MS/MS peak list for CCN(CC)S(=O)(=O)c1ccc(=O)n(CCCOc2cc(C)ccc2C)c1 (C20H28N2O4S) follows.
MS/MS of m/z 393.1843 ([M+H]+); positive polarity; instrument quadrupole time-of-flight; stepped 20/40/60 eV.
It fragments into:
{108.0452; 5 / 134.0610; 4 / 135.0690; 16 / 136.0764; 11 / 152.0715; 19 / 200.0384; 10 / 271.1121; 100 / 393.1861; 11}
CCS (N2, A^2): 199.8
